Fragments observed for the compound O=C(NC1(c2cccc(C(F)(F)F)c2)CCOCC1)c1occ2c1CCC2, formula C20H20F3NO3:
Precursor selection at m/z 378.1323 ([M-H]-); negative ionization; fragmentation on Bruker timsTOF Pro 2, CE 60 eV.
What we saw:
M/Z | 77.040 | 79.055 | 105.034 | 107.050 | 145.025 | 212.034 | 224.032 | 226.046
norm. int. | 19 | 5 | 34 | 100 | 21 | 32 | 17 | 6
label | C6H5- | C6H7- | - | C7H7O- | - | - | - | -
